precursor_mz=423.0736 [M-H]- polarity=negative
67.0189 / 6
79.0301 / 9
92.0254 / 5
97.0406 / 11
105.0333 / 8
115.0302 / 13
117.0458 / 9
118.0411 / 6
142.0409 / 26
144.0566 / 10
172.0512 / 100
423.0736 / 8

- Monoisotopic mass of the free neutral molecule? 424.0817
- Formulas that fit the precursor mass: C18H15F3N4O3S (-1.9 ppm), C16H9F5N8O (-2.5 ppm), C24H19ClFO2P (+3.2 ppm); 143 CHNOPSFCl formulas within 5 ppm
- What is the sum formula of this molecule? C18H15F3N4O3S
- Main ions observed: 172.0512 C9H6N3O-, 142.0409 C8H4N3-, 115.0302 C7H3N2-
- Double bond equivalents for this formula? 12
- Inferred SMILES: O=S(=O)(NCCn1ccn2nc(-c3ccco3)cc12)c1ccc(C(F)(F)F)cc1
- MS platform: Orbitrap ID-X, MSn scans merged into one pseudo-MS2
- Which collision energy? merged NCE 20/30/40/45/60
